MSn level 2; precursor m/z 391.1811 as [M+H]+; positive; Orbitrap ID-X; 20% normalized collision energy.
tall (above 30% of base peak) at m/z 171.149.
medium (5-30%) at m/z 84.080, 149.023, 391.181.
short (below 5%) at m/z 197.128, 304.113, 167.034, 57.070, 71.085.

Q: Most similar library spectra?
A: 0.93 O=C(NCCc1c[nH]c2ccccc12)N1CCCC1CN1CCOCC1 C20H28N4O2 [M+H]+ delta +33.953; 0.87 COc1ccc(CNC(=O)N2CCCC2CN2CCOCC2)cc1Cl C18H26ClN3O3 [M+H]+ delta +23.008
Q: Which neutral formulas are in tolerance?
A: C14H29F2N2O6P (+1.8 ppm), C25H27O2P (-2.7 ppm), C19H26N4O3S (+3.2 ppm); 54 CHNOPSFCl formulas within 5 ppm
Q: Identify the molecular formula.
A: C19H26N4O3S
Q: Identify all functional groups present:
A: methoxy, tertiary amine, urea, benzene ring, morpholine, pyrrolidine, thiazole
Q: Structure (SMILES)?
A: COc1cc2nc(C)sc2cc1NC(=O)N1CCCC1CN1CCOCC1
